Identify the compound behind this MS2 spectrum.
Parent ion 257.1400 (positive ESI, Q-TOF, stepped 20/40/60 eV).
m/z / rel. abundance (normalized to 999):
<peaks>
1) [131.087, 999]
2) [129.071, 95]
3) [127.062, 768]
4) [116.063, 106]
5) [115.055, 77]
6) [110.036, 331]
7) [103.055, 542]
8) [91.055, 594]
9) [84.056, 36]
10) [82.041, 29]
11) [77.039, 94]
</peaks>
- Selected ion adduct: [M+H]+
- What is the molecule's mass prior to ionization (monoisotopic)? 256.1324
- Calculated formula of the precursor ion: C14H17N4O+
- Main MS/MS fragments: 131.087 C10H11+, 127.062 C4H7N4O+, 91.055 C7H7+
- Looking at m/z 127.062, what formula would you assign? C4H7N4O+
- Neutral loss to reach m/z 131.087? C4H6N4O
- What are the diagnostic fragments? 77.039 = phenyl
- what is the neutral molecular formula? C14H16N4O
- Ring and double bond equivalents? 9
- Anyone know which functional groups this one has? urea, benzene ring, pyrazole
- What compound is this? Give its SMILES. O=C(Nc1cn[nH]c1)NC1(c2ccccc2)CCC1
